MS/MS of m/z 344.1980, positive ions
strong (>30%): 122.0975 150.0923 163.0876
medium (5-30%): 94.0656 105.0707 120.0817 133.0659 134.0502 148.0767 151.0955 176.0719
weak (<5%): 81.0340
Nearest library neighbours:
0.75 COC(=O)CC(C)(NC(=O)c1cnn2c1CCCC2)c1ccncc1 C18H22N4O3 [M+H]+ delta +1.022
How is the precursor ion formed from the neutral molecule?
[M+H]+
Neutral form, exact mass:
343.1896
MolecularFormula:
C19H25N3O3
Product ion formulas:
163.0876 C9H11N2O+; 150.0923 C9H12NO+; 122.0975 C8H12N+
Can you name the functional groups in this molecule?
methoxy, urea, pyridine, pyrrolidine, furan
Canonical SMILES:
CCC(NC(=O)N1CCCC1c1ccc(COC)o1)c1ccncc1
Instrument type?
Bruker timsTOF Pro 2
Collision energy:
40 eV
Collision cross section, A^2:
179.7
